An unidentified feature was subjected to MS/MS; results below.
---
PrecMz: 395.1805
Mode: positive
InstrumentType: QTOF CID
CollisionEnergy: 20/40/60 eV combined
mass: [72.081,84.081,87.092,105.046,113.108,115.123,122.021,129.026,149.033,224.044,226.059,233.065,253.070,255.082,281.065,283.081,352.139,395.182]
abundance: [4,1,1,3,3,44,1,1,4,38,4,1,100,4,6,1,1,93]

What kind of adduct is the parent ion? [M+H]+. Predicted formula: C18H21F3N6O. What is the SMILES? CCN1CCN(C(=O)CNc2cc(C(F)(F)F)nc(-c3cccnc3)n2)CC1. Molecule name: 1-(4-ethylpiperazin-1-yl)-2-{[2-(pyridin-3-yl)-6-(trifluoromethyl)pyrimidin-4-yl]amino}ethan-1-one.
